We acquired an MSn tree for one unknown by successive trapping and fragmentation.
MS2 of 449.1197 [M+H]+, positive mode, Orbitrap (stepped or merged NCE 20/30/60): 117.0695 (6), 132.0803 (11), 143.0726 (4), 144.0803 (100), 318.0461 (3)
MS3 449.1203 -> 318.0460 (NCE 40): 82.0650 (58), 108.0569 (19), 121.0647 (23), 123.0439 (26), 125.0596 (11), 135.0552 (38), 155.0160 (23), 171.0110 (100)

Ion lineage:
C21H25N2O5S2+ -(C9H9N)-> C12H16NO5S2+
{"formula": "C21H24N2O5S2", "smiles": "COc1ccc(S(=O)(=O)C2CS(=O)(=O)CC2NCCc2c[nH]c3ccccc23)cc1"}
